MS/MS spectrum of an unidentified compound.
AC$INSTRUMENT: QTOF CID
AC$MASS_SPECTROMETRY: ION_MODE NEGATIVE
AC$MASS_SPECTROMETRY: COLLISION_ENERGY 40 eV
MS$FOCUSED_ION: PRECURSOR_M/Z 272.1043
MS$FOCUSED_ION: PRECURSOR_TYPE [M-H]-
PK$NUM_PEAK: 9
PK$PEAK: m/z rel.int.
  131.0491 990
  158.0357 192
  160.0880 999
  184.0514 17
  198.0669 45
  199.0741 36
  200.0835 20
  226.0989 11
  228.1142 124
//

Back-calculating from [M-H]-, 272.1043 + 1.0073 yields a neutral mass of 273.1116 Da.
We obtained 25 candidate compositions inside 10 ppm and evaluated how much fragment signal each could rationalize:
C14H15N3O3 +0.9 ppm, 100%
C7H21ClN5O2P -2.1 ppm, 99%
C12H20NO4P -5.2 ppm, 99%
C12H12FN7 -8.2 ppm, 95%
Equal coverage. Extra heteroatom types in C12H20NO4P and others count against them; C14H15N3O3 stands (+0.9 ppm, RDBE 9).
Main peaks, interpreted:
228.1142 C13H14N3O-, loss of carbon dioxide (CO2)
198.0669 C11H8N3O-, loss of C3H6O2 (methyl acetate or propionic acid)
160.0880 C9H10N3-, loss of C5H4O3
158.0357 C8H4N3O-, loss of C6H10O2
Substructures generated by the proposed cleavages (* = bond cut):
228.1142 *C1(C(=O)Nc2ccc3cnn(CC)c3c2)CC1
198.0669 *n1ncc2ccc(NC(=O)C3(*)CC3)cc21
160.0880 *Nc1ccc2cnn(CC)c2c1
158.0357 *C(=O)Nc1ccc2cnn(*)c2c1
Record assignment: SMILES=CCn1ncc2ccc(NC(=O)C3(C(=O)O)CC3)cc21; formula=C14H15N3O3
